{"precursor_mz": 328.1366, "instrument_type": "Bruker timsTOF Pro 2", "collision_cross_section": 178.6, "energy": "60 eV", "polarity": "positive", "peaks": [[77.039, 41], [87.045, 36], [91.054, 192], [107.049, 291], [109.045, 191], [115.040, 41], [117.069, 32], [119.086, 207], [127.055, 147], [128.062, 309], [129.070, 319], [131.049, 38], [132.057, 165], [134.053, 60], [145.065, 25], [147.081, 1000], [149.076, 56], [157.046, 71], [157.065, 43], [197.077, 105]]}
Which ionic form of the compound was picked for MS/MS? [M+H]+. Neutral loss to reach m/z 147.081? C6H9F2NO3. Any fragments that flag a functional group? 91.054 = benzyl/tropylium. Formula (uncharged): C16H19F2NO4. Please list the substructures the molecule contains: ester, amide, methoxy, benzene ring. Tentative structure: COC(=O)CCC(=O)NC1CCCc2cc(OC(F)F)ccc21.
